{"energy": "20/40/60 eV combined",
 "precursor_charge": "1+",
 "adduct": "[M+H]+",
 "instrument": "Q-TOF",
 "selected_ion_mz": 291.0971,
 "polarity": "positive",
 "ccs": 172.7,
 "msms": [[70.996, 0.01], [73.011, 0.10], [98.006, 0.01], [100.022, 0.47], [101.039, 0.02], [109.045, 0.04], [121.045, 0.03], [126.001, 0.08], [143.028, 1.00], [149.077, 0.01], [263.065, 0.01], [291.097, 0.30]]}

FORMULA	C15H15FN2OS
SMILES	Cc1ncsc1C(=O)NC1(c2ccc(F)cc2)CCC1
